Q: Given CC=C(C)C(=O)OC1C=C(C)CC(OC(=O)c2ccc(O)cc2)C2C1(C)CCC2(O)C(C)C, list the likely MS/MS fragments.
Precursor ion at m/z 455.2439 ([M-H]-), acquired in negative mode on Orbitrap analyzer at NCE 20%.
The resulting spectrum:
99.045	5	C5H7O2-
137.024	20	C7H5O3-
355.188	16	C22H27O4-
455.242	100	C27H35O6-
